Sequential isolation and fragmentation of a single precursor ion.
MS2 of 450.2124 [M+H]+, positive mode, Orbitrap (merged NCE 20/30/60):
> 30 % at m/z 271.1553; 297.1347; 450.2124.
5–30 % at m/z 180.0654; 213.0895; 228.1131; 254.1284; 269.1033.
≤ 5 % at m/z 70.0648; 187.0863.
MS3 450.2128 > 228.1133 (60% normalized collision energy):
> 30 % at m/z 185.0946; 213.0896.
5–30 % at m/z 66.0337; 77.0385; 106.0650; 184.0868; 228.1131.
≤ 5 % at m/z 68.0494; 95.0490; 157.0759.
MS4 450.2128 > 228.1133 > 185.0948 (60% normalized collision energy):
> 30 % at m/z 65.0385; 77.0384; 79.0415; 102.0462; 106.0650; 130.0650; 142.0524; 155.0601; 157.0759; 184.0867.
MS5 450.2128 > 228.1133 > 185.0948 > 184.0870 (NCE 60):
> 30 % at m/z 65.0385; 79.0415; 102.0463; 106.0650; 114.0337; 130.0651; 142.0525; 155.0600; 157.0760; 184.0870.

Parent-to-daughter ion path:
C24H28N5O4+ -(C11H14N2O3)-> C13H14N3O+ -(C2H3O)-> C11H11N3+ -(H)-> C11H10N3+
FORMULA: C24H27N5O4
SMILES: COc1ccc(-c2ccc(N3CCN(C(=O)Nc4cc(OC)cc(OC)c4)CC3)nn2)cc1
